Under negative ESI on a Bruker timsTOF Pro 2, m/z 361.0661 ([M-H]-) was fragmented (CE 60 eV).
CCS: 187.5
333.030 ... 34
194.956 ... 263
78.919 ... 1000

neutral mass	362.0742
formula	C16H19BrN4O
diagnostic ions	78.919 = bromide
rdbe	9
name	5-bromo-N-(1-cyclopropylpiperidin-4-yl)-1H-indazole-3-carboxamide
smiles	O=C(NC1CCN(C2CC2)CC1)c1n[nH]c2ccc(Br)cc12
